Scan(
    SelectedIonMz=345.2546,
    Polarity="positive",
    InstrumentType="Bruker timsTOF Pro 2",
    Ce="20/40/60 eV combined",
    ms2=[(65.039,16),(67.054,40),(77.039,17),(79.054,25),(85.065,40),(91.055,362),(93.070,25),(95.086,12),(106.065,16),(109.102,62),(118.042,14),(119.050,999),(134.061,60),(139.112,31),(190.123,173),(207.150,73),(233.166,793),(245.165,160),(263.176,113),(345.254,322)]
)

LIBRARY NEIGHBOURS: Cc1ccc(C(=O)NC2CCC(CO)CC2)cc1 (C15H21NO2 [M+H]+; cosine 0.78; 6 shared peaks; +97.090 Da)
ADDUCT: [M+H]+
FORMULA: C21H32N2O2
FRAGMENTS: 233.166 C14H21N2O+, 119.050 C8H7O+, 91.055 C7H7+
DIAGNOSTIC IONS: 91.055 = benzyl/tropylium
SMILES: CCC(C)NC(=O)c1cccc(CNC2CCOC3(CCCC3)C2)c1
